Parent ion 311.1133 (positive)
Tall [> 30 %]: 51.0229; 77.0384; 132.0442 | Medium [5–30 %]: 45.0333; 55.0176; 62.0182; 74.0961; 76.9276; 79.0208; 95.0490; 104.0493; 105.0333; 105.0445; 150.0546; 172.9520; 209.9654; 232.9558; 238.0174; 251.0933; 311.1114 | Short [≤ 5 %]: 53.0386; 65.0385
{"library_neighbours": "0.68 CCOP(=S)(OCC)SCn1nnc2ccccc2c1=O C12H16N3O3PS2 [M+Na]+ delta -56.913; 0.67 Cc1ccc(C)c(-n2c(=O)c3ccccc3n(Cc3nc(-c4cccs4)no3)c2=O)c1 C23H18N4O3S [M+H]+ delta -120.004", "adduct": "[M+H]+", "neutral_mass": "310.1066", "formula": "C16H14N4O3", "fragments": "150.0546 C8H8NO2+; 132.0442 C8H6NO+; 77.0384 C6H5+; 55.0176 C3H3O+; 45.0333 C2H5O+", "rdbe": "12", "smiles": "COCC(=O)Nc1ccccc1-c1nc(-c2cccnc2)no1", "instrument": "Orbitrap ID-X, MSn scans merged into one pseudo-MS2", "collision_energy": "NCE 20/30/40/60 merged"}
